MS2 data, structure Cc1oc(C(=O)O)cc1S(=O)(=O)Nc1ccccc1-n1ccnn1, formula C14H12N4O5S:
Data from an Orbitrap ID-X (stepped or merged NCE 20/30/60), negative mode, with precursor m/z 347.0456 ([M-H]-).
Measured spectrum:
[347.045[1.00] [C14H11N4O5S-] 81.034[0.76] [C5H5O-] 144.996[0.76] [C5H5O3S-] 131.061[0.39] 125.024[0.26] [C6H5O3-] 303.055[0.18] [C13H11N4O3S-] 130.054[0.15] 97.029[0.11] [C5H5O2-] 183.092[0.10] 65.003[0.09] [C4HO-] 181.077[0.08] 169.077[0.06] 201.078[0.06] 188.986[0.04] [C6H5O5S-] 63.024[0.03] [C5H3-] 63.962[0.03] [O2S-]]
